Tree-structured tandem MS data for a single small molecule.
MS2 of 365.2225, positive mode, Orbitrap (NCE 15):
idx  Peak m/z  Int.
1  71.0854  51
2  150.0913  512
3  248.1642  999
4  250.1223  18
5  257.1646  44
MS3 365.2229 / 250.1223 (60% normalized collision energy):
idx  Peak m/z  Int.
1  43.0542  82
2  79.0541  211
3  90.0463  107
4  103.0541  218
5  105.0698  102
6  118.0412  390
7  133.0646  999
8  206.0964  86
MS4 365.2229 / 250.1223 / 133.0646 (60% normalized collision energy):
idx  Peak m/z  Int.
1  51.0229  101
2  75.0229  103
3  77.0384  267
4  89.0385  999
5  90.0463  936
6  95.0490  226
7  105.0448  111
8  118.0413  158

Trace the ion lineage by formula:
C23H29N2O2+, minus C6H13NO gives C17H16NO+, minus C8H7N gives C9H9O+
{"adduct": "[M+H]+", "formula": "C23H28N2O2", "smiles": "C(NC(=O)C(CC)CC)C(c1ccc(OC)cc1)c1c[nH]c2ccccc12"}
